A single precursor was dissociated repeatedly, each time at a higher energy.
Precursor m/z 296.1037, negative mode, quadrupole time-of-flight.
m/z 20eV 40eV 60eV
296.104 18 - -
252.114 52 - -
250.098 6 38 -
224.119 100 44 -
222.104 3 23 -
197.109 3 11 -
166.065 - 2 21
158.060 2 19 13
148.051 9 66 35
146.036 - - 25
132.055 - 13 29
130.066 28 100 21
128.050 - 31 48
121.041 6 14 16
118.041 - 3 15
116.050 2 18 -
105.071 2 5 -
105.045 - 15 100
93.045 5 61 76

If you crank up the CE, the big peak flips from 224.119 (C14H14N3-) to 105.045 (C6H5N2-).
Which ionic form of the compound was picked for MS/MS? [M-H]-
Formula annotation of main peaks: 252.114 C15H14N3O-, 250.098 C15H12N3O-, 224.119 C14H14N3-, 222.104 C14H12N3-, 158.060 C10H8NO-, 148.051 C7H6N3O-, 146.036 C7H4N3O-, 132.055 C7H6N3-
Deduce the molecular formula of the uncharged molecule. C16H15N3O3
Can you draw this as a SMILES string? Cc1cnc(C(=O)N2Cc3ccccc3CC2C(=O)O)cn1
